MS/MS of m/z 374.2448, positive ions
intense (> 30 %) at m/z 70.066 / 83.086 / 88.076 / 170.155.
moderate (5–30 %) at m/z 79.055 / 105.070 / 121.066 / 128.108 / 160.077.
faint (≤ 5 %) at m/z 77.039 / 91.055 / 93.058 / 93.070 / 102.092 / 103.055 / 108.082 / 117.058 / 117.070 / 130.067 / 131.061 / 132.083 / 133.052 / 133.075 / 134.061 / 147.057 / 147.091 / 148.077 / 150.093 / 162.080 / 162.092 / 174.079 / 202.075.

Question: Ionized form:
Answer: [M+H]+
Question: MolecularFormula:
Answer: C21H31N3O3
Question: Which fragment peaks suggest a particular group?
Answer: 77.039 = phenyl
Question: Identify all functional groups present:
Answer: alcohol, tertiary amine, benzene ring
Question: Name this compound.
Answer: 1-[cyclohexyl({3-[(3,5-dimethylphenoxy)methyl]-1,2,4-oxadiazol-5-yl}methyl)amino]propan-2-ol
Question: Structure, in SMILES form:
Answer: Cc1cc(C)cc(OCc2noc(CN(CC(C)O)C3CCCCC3)n2)c1
Question: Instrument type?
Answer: Bruker timsTOF Pro 2
Question: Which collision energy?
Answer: 60 eV
Question: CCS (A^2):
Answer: 189.4
